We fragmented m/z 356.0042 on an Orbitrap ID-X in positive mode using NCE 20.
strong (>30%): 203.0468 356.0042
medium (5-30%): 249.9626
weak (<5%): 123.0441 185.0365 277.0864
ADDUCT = [M+H]+
FORMULA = C14H15BrNO3P
RDBE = 8
GROUPS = methoxy, aniline nitrogen, benzene ring, aryl bromide
NAME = 4-methoxyphenyl N-(3-bromophenyl)-P-methylphosphonamidoate
SMILES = COc1ccc(OP(C)(=O)Nc2cccc(Br)c2)cc1
